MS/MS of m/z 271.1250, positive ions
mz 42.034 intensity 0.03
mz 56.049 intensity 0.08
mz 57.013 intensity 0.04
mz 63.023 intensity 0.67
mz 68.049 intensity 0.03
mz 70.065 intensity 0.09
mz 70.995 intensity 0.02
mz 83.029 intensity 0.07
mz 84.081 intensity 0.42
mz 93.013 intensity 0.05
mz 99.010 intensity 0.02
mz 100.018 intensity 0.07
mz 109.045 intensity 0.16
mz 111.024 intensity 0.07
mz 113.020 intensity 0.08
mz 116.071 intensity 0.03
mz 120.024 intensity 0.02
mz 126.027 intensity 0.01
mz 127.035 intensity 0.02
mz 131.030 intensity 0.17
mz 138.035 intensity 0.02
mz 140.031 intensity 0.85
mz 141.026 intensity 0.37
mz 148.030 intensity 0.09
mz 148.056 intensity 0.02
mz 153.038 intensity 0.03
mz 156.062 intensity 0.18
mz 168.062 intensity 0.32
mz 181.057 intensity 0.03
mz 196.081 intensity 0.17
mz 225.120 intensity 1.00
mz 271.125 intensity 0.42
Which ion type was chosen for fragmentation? [M+H]+
Calculate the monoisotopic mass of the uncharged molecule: 270.1180
Provide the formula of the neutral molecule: C13H16F2N2O2
Fragment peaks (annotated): 225.120 C12H15F2N2+; 140.031 C7H4F2N+; 84.081 C5H10N+
Rings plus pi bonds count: 6
Anyone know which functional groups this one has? carboxylic acid, tertiary amine, aniline nitrogen, benzene ring, piperazine, aryl fluoride
Which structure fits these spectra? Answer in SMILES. CC(C(=O)O)N1CCN(c2cc(F)ccc2F)CC1
Instrument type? Orbitrap ID-X, MSn scans merged into one pseudo-MS2
Collision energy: merged NCE 20/30/40/60
